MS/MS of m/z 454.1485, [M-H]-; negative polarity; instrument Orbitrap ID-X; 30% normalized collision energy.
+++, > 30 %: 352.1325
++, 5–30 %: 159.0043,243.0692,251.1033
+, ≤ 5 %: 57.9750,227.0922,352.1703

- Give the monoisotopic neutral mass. 455.1562
- Formula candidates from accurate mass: C13H26F4N5O6P (+0.2 ppm), C19H29Cl2F2N3O3 (+0.8 ppm), C21H25N7OS2 (-0.9 ppm); 114 CHNOPSFCl formulas within 5 ppm
- Which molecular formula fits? C21H25N7OS2
- Annotation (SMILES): CCCc1nnc(NC(=O)C(CC)Sc2nnc3c4ccccc4n(CCC)c3n2)s1
